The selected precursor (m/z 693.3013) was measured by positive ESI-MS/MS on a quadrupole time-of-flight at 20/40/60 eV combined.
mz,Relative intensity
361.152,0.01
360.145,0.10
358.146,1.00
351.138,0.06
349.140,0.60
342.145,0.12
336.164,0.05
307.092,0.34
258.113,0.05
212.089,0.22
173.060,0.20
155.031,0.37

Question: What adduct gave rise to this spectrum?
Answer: [2M+Na]+
Question: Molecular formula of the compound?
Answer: C18H25NO3S
Question: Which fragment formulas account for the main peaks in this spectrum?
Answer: 358.146 C18H25NNaO3S+
Question: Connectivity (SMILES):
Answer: CCc1ccccc1CC(=O)N1CCCS(=O)(=O)CC1C1CC1
